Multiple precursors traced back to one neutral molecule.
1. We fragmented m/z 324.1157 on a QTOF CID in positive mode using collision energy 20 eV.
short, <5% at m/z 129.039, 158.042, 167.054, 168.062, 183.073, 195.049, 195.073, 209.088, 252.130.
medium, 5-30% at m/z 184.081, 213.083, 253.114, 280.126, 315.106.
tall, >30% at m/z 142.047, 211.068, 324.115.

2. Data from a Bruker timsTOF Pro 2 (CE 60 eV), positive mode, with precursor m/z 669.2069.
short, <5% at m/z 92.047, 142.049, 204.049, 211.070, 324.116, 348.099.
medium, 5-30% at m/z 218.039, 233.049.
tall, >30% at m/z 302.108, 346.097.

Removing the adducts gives 323.1084 from 324.1157 as [M+H]+, 323.1088 from 669.2069 as [2M+Na]+.
- Provide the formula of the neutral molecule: C15H15F2N3O3
- Top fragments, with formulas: from the [M+H]+ precursor, 280.126 C14H16F2N3O+, 167.054 C9H7F2N+, 142.047 C7H6F2N+
- Putative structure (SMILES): CCCc1nn(C2CCN(c3c(F)cccc3F)C2=O)c(=O)o1
